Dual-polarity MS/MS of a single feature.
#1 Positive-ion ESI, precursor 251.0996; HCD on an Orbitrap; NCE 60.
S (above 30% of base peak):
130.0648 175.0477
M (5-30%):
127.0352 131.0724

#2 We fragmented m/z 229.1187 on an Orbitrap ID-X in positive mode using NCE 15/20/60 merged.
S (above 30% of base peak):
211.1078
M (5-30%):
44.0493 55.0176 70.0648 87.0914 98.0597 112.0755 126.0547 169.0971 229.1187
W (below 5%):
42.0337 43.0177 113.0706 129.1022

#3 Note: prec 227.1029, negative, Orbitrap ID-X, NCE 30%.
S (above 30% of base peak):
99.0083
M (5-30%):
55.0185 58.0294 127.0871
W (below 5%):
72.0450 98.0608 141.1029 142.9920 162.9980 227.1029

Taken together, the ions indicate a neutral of 228.1104 from 251.0996 as [M+Na]+; 228.1114 from 229.1187 as [M+H]+; 228.1102 from 227.1029 as [M-H]-.
1. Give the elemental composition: C10H16N2O4
2. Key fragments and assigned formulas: from the [M+H]+ precursor, 211.1078 C10H15N2O3+, 169.0971 C8H13N2O2+, 112.0755 C6H10NO+, 87.0914 C4H11N2+, 70.0648 C4H8N+
3. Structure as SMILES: CC(=O)N1CCN(C(=O)CCC(=O)O)CC1
